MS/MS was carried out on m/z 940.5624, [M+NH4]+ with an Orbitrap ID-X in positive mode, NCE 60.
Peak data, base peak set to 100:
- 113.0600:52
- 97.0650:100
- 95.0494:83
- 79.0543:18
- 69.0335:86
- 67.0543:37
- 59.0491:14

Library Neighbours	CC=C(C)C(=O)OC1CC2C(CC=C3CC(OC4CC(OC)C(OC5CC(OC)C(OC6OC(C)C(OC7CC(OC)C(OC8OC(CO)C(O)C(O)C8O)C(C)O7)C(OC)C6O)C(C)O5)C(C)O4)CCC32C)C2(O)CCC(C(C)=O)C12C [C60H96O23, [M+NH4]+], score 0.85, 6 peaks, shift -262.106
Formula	C49H78O16
Class	Steroids and steroid derivatives
Groups	ester, ketone, alcohol, methoxy, steroid-type tetracycle
Smiles	COC1CC(OC2C(C)OC(OC3C(C)OC(OC4CCC5(C)C(=CCC6(O)C5CC(OC(=O)C=C(C)C(C)C)C5(C)C(O)(C(C)=O)CCC65O)C4)CC3OC)CC2OC)OC(C)C1O
Name	Qingyangshengenin B
Reported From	Cynanchum caudatum, Cynanchum boudieri, Cynanchum auriculatum
